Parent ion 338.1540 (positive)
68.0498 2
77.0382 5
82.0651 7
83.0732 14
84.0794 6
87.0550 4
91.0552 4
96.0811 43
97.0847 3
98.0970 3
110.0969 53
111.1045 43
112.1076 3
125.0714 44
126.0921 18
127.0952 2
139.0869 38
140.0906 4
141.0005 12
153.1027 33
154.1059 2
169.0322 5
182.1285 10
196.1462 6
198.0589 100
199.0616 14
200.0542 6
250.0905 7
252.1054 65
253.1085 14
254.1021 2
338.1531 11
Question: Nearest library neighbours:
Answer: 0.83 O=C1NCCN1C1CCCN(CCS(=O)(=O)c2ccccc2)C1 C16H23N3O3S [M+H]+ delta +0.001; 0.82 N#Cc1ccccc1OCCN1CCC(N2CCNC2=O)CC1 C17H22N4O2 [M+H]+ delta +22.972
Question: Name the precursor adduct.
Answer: [M+H]+
Question: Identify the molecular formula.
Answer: C16H23N3O3S
Question: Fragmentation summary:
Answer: 252.1054 C13H18NO2S+; 198.0589 C9H12NO2S+; 110.0969 C7H12N+
Question: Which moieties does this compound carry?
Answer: sulfone, tertiary amine, urea, benzene ring, piperidine
Question: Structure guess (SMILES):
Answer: O=C1NCCN1C1CCN(CCS(=O)(=O)c2ccccc2)CC1
Question: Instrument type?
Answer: Bruker timsTOF Pro 2
Question: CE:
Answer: 40 eV
Question: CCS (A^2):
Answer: 176.1
